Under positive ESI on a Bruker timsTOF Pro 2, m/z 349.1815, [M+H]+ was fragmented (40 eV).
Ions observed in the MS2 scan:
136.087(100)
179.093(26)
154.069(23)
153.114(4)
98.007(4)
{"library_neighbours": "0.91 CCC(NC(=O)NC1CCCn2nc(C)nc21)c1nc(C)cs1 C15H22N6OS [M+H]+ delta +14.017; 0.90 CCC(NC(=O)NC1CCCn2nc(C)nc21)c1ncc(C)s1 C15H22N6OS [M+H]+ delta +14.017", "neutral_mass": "348.1732", "formula": "C16H24N6OS", "fragments": "179.093 C8H11N4O+, 154.069 C8H12NS+, 153.114 C7H13N4+, 136.087 C7H10N3+, 98.007 C4H4NS+", "smiles": "Cc1nc2n(n1)CCCC2NC(=O)NCc1csc(C(C)(C)C)n1"}
